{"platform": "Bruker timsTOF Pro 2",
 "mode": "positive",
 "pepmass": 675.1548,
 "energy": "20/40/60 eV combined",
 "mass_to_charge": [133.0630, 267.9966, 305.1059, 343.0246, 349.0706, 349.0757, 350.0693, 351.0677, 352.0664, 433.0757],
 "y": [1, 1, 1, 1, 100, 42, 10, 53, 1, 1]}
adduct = [2M+Na]+
formula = C18H15ClN2O2
fragments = 349.0706 C18H15ClN2NaO2+
smiles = c1(Cl)ccc2nc(CCc3ccc4c(c3)CCO4)[nH]c(=O)c2c1
